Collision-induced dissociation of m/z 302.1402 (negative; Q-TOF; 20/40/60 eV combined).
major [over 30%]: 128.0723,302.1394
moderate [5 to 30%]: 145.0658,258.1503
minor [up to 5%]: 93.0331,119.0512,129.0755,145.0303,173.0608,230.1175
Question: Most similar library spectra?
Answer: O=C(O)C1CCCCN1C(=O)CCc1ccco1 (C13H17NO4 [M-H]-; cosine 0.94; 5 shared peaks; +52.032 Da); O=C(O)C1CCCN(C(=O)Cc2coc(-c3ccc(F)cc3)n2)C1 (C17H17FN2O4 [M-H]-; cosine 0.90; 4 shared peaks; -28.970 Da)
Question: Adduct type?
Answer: [M-H]-
Question: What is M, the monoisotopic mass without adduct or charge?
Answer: 303.1471
Question: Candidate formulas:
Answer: C9H23ClFN5O3 (+0.4 ppm), C17H21NO4 (+1.4 ppm), C14H22FNO5 (-2.4 ppm), C18H22FNS (+5.9 ppm), C8H20F3N7S (+7.2 ppm); 23 CHNOPSFCl formulas within 10 ppm
Question: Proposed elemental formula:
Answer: C17H21NO4
Question: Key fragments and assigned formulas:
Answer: 258.1503 C16H20NO2-; 145.0658 C10H9O-; 128.0723 C6H10NO2-
Question: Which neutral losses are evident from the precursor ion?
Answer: CO2 (carbon dioxide) to 258.1503
Question: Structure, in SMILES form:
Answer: O=C(O)C1CCCCN1C(=O)CC1CCOc2ccccc21
